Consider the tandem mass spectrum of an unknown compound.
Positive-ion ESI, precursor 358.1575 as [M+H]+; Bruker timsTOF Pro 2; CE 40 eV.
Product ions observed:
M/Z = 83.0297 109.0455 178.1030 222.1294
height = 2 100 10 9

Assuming [M+H]+, subtracting the adduct gives 358.1575 - 1.0073 = 357.1502 Da for the neutral.
Got 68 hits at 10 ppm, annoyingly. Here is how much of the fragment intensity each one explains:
C16H21F2N3O4 +0.6 ppm, 100%
C17H17F2N7 -3.2 ppm, 100%
C19H20FN3O3 +3.8 ppm, 100%
Fragment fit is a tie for C19H20FN3O3 and C17H17F2N7. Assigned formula C19H20FN3O3 (+3.8 ppm, RDBE 11).
Fragment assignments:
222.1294 C13H17FNO+, loss of C6H4N2O2
178.1030 C11H13FN+, loss of C8H8N2O3
109.0455 C7H6F+, loss of C12H15N3O3; fluorobenzyl
Structural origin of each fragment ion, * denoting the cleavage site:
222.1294 *CN(Cc1ccc(F)cc1)C1CCOCC1
109.0455 *Cc1ccc(F)cc1
Structure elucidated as Fc1ccc(CN(Cc2nc(-c3ccoc3)no2)C2CCOCC2)cc1; its formula is C19H20FN3O3.
